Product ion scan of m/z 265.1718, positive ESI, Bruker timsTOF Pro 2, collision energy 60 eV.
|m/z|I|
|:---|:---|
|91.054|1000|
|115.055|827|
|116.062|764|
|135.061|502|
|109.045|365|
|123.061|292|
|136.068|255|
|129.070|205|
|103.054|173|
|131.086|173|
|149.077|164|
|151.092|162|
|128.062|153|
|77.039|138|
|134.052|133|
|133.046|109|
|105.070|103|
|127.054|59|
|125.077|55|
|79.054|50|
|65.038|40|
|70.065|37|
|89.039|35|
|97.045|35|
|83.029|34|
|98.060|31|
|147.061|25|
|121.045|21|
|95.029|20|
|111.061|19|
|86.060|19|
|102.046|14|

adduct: [M+H]+
formula: C15H21FN2O
smiles: Fc1c(C)cc(C(C)NC(=O)C2CCNC2)cc1C
